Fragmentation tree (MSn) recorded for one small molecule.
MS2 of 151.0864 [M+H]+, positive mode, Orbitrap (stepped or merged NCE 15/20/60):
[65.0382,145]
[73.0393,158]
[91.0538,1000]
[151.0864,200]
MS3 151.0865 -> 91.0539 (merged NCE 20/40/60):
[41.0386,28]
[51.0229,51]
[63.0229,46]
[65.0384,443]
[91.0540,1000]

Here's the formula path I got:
C8H11N2O+ -(CH4N2O)-> C7H7+
1. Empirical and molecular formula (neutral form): C8H10N2O
2. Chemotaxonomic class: Benzenoids > Benzene and substituted derivatives
3. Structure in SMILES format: NC(=O)NCc1ccccc1
4. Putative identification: Benzylurea
